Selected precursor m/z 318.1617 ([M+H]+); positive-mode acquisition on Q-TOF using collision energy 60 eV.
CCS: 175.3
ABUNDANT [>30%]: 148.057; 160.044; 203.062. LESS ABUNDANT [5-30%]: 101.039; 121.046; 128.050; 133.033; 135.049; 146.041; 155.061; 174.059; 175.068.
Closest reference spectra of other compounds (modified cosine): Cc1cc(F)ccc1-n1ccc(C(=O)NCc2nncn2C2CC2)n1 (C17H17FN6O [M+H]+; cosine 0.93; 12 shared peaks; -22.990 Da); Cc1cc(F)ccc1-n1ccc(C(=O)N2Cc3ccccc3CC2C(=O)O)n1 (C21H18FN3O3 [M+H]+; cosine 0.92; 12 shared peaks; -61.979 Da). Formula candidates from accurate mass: C18H24NO2P (-0.1 ppm), C19H24ClNO (-0.7 ppm), C17H20FN3O2 (+1.5 ppm), C14H24ClF4N (+3.4 ppm), C14H24FN3O2S (-9.2 ppm); 30 CHNOPSFCl formulas within 10 ppm. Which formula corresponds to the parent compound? C17H20FN3O2. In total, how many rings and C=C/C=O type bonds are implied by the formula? 9. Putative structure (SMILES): CCC1(NC(=O)c2ccn(-c3ccc(F)cc3C)n2)CCOC1.
